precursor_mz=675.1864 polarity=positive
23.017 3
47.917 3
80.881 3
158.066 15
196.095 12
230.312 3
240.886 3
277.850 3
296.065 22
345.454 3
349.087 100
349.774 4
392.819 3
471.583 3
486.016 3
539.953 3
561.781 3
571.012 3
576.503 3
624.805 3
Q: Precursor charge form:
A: [2M+Na]+
Q: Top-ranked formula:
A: C14H13F3N4O2
Q: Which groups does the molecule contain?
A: amide; benzene ring; pyrazole; trifluoromethyl
Q: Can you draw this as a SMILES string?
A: n1(CC(F)(F)F)cc(C(=O)Nc2cccc(C(=O)NC)c2)cn1
Q: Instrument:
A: Bruker timsTOF Pro 2
Q: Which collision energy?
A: 60 eV
Q: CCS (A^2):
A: 290.4
